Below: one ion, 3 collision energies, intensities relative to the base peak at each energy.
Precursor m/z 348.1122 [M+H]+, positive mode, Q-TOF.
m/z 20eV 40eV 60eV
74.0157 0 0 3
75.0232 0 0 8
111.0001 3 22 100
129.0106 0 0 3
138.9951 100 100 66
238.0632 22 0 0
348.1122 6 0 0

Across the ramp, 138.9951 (C7H4ClO+) is the base peak at the low end and 111.0001 (C6H4Cl+) at the high end.
{"fragments": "238.0632 C12H13ClNO2+; 138.9951 C7H4ClO+; 111.0001 C6H4Cl+", "formula": "C17H18ClN3O3", "smiles": "CC1OCCN(C(=O)c2ccc(Cl)cc2)C1c1nc(C2CC2)no1"}
